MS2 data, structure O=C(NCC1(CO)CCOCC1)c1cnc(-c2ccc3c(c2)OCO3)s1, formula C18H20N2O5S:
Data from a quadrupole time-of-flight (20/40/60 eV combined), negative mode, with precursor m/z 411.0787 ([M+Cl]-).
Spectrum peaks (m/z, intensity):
MZ: 95.051 113.061 170.083 375.102 411.076
rel_int: 0.04 0.35 0.22 1.00 0.18
assignment: [C6H7O-] [C6H9O2-] [C8H12NO3-] [C18H19N2O5S-] -
